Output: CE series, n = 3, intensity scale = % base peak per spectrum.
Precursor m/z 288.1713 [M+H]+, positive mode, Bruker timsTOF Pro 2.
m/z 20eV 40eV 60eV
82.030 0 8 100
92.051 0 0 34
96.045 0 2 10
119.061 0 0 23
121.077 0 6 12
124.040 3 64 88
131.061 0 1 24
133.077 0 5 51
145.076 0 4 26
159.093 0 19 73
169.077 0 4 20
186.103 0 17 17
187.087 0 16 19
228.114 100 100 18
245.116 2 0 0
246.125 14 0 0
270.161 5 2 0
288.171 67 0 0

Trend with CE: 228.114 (C13H14N3O+) dominant early, 82.030 (C4H4NO+) dominant late.
FRAGMENTS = 246.125 C13H16N3O2+; 228.114 C13H14N3O+; 187.087 C11H11N2O+; 186.103 C11H12N3+; 169.077 C11H9N2+; 159.093 C10H11N2+; 145.076 C9H9N2+; 133.077 C8H9N2+
FORMULA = C16H21N3O2
SMILES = Cc1nc(C(=O)Nc2ccccc2N(C)C(C)C)c(C)o1
